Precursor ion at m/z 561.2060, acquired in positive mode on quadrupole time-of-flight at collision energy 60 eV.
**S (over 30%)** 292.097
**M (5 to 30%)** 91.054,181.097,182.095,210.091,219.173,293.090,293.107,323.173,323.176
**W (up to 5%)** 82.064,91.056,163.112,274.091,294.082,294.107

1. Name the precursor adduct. [2M+Na]+
2. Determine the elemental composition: C13H19NO3S
3. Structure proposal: CCOC1CC(O)(CNC(=O)c2ccc(C)s2)C1
4. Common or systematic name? N-[(3-ethoxy-1-hydroxycyclobutyl)methyl]-5-methylthiophene-2-carboxamide
